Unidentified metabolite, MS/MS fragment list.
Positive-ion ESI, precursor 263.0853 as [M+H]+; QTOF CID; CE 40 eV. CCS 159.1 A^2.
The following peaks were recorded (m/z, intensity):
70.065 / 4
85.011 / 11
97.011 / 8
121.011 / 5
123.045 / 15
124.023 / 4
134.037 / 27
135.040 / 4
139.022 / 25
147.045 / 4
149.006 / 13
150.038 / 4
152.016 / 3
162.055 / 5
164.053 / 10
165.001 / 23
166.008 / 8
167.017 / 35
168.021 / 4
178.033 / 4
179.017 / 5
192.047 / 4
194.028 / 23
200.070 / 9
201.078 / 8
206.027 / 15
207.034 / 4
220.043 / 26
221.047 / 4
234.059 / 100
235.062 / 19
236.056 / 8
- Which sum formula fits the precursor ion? C13H15N2O2S+
- Determine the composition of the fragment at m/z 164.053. C9H10NS+
- Loss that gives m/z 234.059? CH3N
- Any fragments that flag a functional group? 70.065 = pyrrolinium (proline/pyrrolidine immonium)
- Anyone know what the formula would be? C13H14N2O2S
- Write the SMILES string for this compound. Oc1ccc(-c2csc(C3CCNC3)n2)c(O)c1
